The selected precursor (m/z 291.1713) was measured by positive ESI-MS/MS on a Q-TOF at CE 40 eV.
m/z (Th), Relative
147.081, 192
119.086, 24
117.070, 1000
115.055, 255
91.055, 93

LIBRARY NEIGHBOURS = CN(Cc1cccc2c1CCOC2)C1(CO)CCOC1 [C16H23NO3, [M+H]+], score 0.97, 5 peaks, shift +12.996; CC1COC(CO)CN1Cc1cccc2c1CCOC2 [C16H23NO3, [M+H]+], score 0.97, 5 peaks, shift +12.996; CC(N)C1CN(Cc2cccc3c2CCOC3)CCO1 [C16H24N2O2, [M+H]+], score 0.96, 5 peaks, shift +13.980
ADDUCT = [M+H]+
FORMULA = C16H22N2O3
FRAGMENTS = 147.081 C10H11O+; 117.070 C9H9+; 115.055 C9H7+
DIAGNOSTIC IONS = 91.055 = benzyl/tropylium
SMILES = CC1CN(Cc2cccc3c2CCOC3)CC(C(N)=O)O1
